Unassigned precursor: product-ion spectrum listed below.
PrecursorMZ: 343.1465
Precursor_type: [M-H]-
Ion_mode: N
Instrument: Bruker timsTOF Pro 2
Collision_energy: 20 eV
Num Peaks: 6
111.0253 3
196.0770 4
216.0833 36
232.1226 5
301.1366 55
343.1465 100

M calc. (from [M-H]-): 343.1465 + 1.0073 = 344.1538 Da
Got 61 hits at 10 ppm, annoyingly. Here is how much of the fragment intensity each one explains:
C19H21FN2O3 +0.5 ppm, 100%
C15H20N8S +1.8 ppm, 100%
C22H20N2O2 +3.8 ppm, 100%
Tie-break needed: C19H21FN2O3 = C15H20N8S on fragment coverage. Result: C19H21FN2O3 (+0.5 ppm, RDBE 10).
MS2 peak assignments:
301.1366 C17H18FN2O2-, loss of ketene (C2H2O)
216.0833 C13H11FNO-, loss of C6H9NO2
196.0770 C13H10NO-, loss of C6H10FNO2
111.0253 C6H4FO-, loss of C13H16N2O2
Assigned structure CC(=O)NC(C)(C)C(=O)Nc1cccc(COc2cccc(F)c2)c1; molecular formula C19H21FN2O3.
